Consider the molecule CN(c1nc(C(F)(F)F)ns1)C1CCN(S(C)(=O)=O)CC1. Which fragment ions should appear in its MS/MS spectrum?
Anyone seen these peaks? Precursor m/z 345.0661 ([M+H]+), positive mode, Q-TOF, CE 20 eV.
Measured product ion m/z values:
- >30%: 162.0588, 345.0668
- 5-30%: 84.0808, 108.0116, 164.0545, 184.0156
